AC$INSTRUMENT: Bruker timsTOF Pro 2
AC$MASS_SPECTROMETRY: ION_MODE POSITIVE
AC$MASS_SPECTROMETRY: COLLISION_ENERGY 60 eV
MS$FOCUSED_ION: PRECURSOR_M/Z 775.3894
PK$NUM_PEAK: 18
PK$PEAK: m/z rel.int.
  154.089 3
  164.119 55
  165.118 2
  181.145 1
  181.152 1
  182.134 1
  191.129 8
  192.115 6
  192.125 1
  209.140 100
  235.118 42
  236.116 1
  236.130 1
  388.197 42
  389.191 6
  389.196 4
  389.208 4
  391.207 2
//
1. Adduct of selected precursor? [2M+H]+
2. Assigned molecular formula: C19H25N5O4
3. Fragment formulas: 388.197 C19H26N5O4+, 235.118 C11H15N4O2+, 209.140 C10H17N4O+, 192.115 C10H14N3O+, 191.129 C10H15N4+, 164.119 C9H14N3+
4. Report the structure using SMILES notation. COc1ccc(NC(=O)NC2CCCN(c3cc(C)nn3C)C2=O)cc1OC
